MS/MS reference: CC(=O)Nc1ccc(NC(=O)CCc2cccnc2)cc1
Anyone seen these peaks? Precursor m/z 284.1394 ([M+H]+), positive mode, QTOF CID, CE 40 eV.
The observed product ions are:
{"masses": [266.129,242.129,134.061,109.077,108.069,106.066,93.058,92.050], "heights": [22,51,100,37,16,62,26,17], "label": ["C16H16N3O+","C14H16N3O+","C8H8NO+","C6H9N2+","C6H8N2+","C7H8N+","C6H7N+","C6H6N+"]}
Collision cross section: 159.4
